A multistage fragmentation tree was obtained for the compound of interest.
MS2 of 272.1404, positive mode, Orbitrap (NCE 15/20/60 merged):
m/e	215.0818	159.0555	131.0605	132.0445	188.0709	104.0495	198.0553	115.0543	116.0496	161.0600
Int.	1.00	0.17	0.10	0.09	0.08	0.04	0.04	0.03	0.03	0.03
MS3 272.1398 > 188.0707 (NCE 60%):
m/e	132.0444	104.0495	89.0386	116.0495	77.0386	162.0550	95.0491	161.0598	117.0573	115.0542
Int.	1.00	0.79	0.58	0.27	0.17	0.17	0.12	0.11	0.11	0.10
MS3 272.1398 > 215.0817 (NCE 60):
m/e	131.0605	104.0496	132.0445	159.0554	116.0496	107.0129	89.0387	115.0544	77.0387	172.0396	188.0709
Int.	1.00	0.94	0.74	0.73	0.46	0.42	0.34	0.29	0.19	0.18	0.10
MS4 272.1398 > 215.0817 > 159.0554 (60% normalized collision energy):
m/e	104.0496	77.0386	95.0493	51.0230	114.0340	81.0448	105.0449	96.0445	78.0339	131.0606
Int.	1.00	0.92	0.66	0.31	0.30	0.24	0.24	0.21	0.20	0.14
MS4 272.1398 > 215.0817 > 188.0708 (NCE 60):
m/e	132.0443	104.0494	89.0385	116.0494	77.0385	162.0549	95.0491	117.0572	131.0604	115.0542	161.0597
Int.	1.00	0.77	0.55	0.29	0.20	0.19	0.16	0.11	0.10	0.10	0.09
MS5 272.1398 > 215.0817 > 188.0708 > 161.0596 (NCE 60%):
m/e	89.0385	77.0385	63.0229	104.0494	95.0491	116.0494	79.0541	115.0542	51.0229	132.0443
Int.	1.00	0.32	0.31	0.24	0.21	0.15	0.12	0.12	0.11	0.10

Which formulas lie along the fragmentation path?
C15H18N3O2+ -(C3H7N)-> C12H11N2O2+ -(C3H4O)-> C9H7N2O+
C15H18N3O2+ -(C3H7N)-> C12H11N2O2+ -(CHN)-> C11H10NO2+ -(CHN)-> C10H9O2+
1. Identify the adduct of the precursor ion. [M+H]+
2. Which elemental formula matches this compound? C15H17N3O2
3. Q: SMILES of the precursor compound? c1cc2c(cc1-c1[nH]ncc1CNC1CC1)OCCO2
